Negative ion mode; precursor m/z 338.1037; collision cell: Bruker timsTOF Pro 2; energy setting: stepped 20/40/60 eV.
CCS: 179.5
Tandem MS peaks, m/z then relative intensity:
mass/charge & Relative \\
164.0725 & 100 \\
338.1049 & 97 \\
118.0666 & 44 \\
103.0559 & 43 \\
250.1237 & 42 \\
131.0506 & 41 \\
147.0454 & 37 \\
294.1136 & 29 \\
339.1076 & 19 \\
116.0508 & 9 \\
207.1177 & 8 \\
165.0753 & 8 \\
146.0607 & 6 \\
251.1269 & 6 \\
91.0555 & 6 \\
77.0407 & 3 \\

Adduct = [M-H]-
Formula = C19H17NO5
Smiles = O=C(CC1OC(=O)c2ccccc21)NC(Cc1ccccc1)C(=O)O
Name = 2-[2-(3-oxo-1,3-dihydro-2-benzofuran-1-yl)acetamido]-3-phenylpropanoic acid
